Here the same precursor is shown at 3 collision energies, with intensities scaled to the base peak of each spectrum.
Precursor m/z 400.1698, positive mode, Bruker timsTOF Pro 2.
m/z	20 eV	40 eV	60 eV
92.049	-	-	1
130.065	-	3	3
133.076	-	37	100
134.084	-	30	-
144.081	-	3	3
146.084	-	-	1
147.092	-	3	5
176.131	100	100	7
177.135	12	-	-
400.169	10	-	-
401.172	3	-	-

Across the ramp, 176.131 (C11H16N2+) is the base peak at the low end and 133.076 (C8H9N2+) at the high end.
Precursor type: [M+H]+
Major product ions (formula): 176.131 C11H16N2+; 134.084 C8H10N2+; 133.076 C8H9N2+
Empirical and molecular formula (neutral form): C21H25N3O3S
Enter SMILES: CC1CN(C)c2ccccc2N(S(=O)(=O)c2ccc3c(c2)C(C)(C)C(=O)N3)C1
